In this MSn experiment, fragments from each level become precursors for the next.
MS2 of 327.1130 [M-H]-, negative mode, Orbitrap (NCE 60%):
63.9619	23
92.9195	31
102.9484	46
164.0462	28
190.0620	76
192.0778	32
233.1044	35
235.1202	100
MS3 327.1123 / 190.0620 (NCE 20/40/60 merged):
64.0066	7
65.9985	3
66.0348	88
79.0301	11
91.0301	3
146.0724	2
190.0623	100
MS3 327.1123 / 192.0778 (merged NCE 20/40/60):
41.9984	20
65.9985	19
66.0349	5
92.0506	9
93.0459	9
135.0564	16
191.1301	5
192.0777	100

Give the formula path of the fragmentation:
C13H19N4O4S-, minus C4H11NO2S gives C9H8N3O2-
C13H19N4O4S-, minus C4H9NO2S gives C9H10N3O2-
- Candidate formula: C13H20N4O4S
- Structure, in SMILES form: CCS(=O)(=O)N1CC2CN(c3cc(=O)n(C)c(=O)[nH]3)CC2C1
